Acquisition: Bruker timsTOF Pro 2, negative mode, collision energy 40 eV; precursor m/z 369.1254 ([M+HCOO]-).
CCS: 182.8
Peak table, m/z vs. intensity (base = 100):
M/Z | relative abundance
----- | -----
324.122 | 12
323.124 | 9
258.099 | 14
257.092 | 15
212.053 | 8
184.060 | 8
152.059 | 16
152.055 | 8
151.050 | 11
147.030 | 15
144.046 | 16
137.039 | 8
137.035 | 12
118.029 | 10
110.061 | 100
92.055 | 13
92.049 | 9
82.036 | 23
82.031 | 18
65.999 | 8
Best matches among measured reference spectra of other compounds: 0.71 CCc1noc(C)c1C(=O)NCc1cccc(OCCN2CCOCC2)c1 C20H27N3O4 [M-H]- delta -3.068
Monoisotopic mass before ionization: 324.1285
Possible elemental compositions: C13H22ClF5O (-2.3 ppm), C16H18F2N2O3 (-4.2 ppm), C11H21F5N2OS (-7.0 ppm); 49 CHNOPSFCl formulas within 10 ppm
Which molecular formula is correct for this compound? C16H18F2N2O3
Functional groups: amide, benzene ring
Structure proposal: CCc1noc(C)c1C(=O)NCc1cccc(OCC(F)F)c1
Record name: N-{[3-(2,2-difluoroethoxy)phenyl]methyl}-3-ethyl-5-methyl-1,2-oxazole-4-carboxamide
